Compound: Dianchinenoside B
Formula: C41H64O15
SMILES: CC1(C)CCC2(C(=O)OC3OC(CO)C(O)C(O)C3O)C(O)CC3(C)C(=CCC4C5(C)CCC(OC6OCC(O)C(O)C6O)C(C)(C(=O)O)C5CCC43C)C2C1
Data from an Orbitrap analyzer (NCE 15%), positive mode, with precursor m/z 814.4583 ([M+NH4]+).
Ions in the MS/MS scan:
Large (over 30%): 457.3317 [C29H45O4+], 439.3213 [C29H43O3+], 485.3270 [C30H45O5+]
Medium (5 to 30%): 180.0866, 503.3374 [C30H47O6+], 467.3157 [C30H43O4+], 411.3264 [C28H43O2+], 249.1845 [C16H25O2+], 423.3252 [C29H43O2+], 221.1535 [C14H21O2+], 421.3107 [C29H41O2+], 150.0760
